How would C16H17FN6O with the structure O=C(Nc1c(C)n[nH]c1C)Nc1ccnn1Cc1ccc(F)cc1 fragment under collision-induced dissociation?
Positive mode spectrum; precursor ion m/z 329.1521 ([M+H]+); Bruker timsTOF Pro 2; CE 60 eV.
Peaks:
69.0444 8
83.0291 21
89.0377 3
95.0609 8
96.0677 4
109.0450 100
121.0394 5
138.0662 20
Collision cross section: 176.6
